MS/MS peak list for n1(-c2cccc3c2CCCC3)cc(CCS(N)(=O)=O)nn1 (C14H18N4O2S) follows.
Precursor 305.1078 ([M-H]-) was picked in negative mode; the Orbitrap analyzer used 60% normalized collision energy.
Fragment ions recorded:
High (>30%): 61.9701 [NOS-] 79.9807 [H2NO2S-]
Mid (5-30%): 63.9620 [O2S-] 78.9729 [HNO2S-] 171.0923
Low (<5%): 93.9963 [CH4NO2S-] 133.0654
